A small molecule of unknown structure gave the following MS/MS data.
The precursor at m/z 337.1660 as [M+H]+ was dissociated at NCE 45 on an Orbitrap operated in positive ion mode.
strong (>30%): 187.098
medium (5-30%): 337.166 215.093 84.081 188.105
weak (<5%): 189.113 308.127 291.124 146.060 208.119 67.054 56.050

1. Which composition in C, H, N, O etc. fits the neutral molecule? C19H20N4O2
2. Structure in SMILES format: CCOc1ccccc1C(=O)NCc1cc(-c2ccncc2)nn1C
